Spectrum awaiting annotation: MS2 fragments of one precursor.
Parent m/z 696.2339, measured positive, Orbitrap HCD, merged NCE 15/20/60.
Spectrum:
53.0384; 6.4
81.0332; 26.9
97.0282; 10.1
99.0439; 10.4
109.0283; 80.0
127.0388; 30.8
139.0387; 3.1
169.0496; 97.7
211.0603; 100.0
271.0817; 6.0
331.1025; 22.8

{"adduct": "[M+NH4]+", "formula": "C28H38O19", "name": "Sucrose octaacetate", "smiles": "C(C)(=O)OCC1OC(OC2(COC(C)=O)OC(COC(C)=O)C(OC(C)=O)C2OC(C)=O)C(OC(C)=O)C(OC(C)=O)C1OC(C)=O", "reported_from": "Planchonella vitiensis"}
